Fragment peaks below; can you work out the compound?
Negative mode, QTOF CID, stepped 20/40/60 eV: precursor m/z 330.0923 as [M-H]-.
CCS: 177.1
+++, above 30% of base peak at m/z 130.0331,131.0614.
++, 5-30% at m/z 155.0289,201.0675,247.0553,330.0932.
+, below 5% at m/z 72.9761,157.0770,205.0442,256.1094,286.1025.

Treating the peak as [M-H]- leaves a neutral of 330.0923 + 1.0073 = 331.0996 Da.
Of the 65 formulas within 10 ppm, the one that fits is C16H17N3O3S (+1.6 ppm, RDBE 10).
The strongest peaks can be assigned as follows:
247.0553 C12H11N2O2S-, loss of C4H5NO
201.0675 C11H9N2O2-, loss of C5H7NOS
157.0770 C10H9N2-, loss of C6H7NO3S
130.0331 C5H8NOS-, loss of C11H8N2O2
Assign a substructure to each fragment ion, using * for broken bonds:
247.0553 *CSc1nc(O)cc(=O)n1-c1ccccc1C
201.0675 *c1nc(O)cc(=O)n1-c1ccccc1C
130.0331 *SCC(=O)NCC=C
All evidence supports C16H17N3O3S with the connectivity C=CCNC(=O)CSc1nc(O)cc(=O)n1-c1ccccc1C.
